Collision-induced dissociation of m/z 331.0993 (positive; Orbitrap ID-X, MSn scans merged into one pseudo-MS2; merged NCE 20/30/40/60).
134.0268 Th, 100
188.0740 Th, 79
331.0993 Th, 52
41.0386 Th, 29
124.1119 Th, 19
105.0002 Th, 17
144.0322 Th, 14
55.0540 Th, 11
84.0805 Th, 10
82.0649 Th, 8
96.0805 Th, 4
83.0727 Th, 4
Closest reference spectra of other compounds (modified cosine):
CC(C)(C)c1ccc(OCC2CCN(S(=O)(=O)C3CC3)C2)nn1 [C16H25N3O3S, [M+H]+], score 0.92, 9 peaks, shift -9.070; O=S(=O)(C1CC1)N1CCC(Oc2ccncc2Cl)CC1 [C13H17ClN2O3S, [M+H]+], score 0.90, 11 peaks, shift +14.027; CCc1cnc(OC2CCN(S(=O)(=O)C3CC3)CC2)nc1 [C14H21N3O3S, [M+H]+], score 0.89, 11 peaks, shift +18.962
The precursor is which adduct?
[M+H]+
Give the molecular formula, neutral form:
C13H19ClN4O2S
Structurally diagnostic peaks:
84.0805 = tetrahydropyridinium (piperidine type)
Which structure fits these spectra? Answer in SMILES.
CN(c1ncc(Cl)cn1)C1CCN(S(=O)(=O)C2CC2)CC1
Compound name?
5-chloro-N-[1-(cyclopropanesulfonyl)piperidin-4-yl]-N-methylpyrimidin-2-amine
